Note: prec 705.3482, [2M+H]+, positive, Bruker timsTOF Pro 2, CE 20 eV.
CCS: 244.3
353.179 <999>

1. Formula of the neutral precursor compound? C17H22F2N4O2
